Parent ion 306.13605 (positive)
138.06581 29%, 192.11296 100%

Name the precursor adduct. [M+H]+. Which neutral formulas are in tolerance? C14H16FN5O2 (-0.1 ppm), C9H17ClFN9 (+2.7 ppm), C11H22F3NO3S (+5.0 ppm); 15 CHNOPSFCl formulas within 5 ppm. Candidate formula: C14H16FN5O2. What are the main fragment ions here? 192.11296 C10H14N3O+, 138.06581 C6H8N3O+. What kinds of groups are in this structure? piperidine, pyrimidine, aryl fluoride. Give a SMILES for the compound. Cn1ccnc(N2CCC(Oc3ncc(F)cn3)CC2)c1=O. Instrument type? Orbitrap ID-X. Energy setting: NCE 20.
